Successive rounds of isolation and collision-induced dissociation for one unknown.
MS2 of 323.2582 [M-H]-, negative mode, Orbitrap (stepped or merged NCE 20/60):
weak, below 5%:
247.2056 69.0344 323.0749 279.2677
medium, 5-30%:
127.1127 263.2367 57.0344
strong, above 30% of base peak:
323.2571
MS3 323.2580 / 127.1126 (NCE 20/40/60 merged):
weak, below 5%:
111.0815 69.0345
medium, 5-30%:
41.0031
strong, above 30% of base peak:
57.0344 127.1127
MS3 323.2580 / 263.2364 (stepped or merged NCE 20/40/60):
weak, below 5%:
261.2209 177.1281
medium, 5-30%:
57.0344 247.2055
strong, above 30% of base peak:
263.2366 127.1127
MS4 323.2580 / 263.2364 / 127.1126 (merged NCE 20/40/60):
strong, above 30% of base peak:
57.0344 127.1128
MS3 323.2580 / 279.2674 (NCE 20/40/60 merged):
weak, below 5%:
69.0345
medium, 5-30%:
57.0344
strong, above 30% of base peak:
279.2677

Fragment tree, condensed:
C20H35O3-, minus C12H20O2 gives C8H15O-
C20H35O3-, minus C2H4O2 gives C18H31O-, minus C10H16 gives C8H15O-
C20H35O3-, minus CO2 gives C19H35O-
formula: C20H36O3
class: Diterpenoids
smiles: CC(CCC1C(C)(O)CCC2C(C)(C)CCCC21C)CC(=O)O
name: Labdanolic acid
